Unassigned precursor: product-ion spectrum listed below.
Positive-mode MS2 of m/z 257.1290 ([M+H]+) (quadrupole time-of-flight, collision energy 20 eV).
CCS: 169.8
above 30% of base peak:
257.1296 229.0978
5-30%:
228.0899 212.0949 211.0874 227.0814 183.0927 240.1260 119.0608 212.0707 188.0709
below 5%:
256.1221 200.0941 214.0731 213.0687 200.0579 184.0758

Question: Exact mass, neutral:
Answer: 256.1212
Question: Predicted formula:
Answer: C15H16N2O2
Question: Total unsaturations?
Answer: 9
Question: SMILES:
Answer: CCOc1cc(C=C(C)c2cnccn2)ccc1O
